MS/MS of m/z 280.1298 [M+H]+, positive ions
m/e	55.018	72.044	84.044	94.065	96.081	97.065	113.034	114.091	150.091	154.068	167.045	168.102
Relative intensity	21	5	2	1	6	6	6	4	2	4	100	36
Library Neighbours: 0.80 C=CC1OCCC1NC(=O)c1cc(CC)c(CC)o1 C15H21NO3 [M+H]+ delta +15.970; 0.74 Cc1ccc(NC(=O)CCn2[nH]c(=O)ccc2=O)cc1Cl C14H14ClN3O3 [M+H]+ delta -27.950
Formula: C13H17N3O4
Rdbe: 7
Smiles: O=C(CCn1[nH]c(=O)ccc1=O)N1CCC2CC2(O)C1
Instrument: Orbitrap ID-X
Collision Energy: 30% (normalized)
